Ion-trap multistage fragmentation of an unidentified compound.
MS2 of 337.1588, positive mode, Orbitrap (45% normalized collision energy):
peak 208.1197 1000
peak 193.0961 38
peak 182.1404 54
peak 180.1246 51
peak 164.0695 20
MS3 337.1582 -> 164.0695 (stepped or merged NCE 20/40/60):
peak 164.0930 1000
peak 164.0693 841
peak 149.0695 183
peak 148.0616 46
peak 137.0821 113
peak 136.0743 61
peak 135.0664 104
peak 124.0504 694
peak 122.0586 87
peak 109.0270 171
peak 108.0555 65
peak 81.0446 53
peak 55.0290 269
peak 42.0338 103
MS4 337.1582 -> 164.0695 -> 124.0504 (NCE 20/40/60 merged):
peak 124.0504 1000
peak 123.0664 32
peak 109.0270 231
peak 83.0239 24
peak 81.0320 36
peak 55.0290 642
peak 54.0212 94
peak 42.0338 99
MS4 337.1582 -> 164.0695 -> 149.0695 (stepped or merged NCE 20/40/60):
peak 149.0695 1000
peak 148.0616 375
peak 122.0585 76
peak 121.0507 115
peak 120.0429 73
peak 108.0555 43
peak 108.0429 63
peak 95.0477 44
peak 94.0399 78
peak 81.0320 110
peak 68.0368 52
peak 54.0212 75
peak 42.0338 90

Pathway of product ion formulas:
C15H19F2N6O+ -(C8H11F2N2)-> C7H8N4O+ -(C2H2N)-> C5H6N3O+
{"adduct": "[M+H]+", "formula": "C15H18F2N6O", "smiles": "CN(C)c1ncc(NC(=O)Nc2cc(F)cc(F)c2)c(N(C)C)n1"}
